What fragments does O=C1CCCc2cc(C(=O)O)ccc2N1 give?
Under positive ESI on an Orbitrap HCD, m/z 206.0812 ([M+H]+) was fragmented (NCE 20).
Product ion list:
Dominant [> 30 %]: m/z 206.081 [C11H12NO3+]
Intermediate [5–30 %]: m/z 144.081 [C10H10N+]; 188.071 [C11H10NO2+]
